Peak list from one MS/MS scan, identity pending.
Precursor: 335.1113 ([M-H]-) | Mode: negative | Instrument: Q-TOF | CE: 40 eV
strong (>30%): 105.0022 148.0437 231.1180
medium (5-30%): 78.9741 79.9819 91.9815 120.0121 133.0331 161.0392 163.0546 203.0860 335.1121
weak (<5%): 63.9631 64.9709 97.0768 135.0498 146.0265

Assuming [M-H]-, subtracting the adduct gives 335.1113 + 1.0073 = 336.1186 Da for the neutral.
Within 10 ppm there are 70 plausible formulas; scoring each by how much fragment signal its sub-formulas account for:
C12H22FN4O2PS +0.2 ppm, 100%
C11H18F2N6O2S +1.7 ppm, 100%
C13H24N2O4S2 +2.5 ppm, 100%
C10H23ClF2N4O2S -3.7 ppm, 100%
Result: C13H24N2O4S2 (+2.5 ppm, RDBE 3). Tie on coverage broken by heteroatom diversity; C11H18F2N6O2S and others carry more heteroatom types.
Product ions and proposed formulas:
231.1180 C10H19N2O2S-, loss of C3H4O2S
161.0392 C5H9N2O2S-, loss of C8H14O2S
148.0437 C5H10NO2S-, loss of C8H13NO2S
120.0121 C3H6NO2S-, loss of C10H17NO2S
105.0022 C3H5O2S-, loss of C10H18N2O2S
Annotated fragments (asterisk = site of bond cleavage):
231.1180 *N1CCCC(NS(=O)(=O)CC2CCC2)C1
148.0437 *NS(=O)(=O)CC1CCC1
120.0121 *N(*)S(=O)(=O)C1CC1
105.0022 *S(=O)(=O)C1CC1
The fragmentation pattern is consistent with O=S(=O)(CC1CCC1)NC1CCCN(S(=O)(=O)C2CC2)C1, formula C13H24N2O4S2.
